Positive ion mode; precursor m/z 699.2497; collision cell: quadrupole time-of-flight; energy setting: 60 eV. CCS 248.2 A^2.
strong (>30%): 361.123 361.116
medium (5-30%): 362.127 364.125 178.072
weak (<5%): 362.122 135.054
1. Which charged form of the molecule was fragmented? [2M+Na]+
2. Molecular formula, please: C16H22N2O4S
3. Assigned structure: NC(=O)C1CCN(C(=O)CS(=O)(=O)CCCc2ccccc2)C1
